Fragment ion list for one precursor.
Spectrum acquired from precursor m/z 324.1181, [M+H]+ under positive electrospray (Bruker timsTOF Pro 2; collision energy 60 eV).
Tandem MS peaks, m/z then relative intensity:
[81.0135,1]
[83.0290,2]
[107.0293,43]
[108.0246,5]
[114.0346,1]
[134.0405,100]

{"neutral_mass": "323.1104", "precursor_ion": "C15H19FN3O2S+", "fragments": "134.0405 C8H5FN+, 107.0293 C7H4F+", "formula": "C15H18FN3O2S", "rdbe": "8", "smiles": "N#Cc1ccc(CN2CCC(S(=O)(=O)NC3CC3)C2)c(F)c1"}
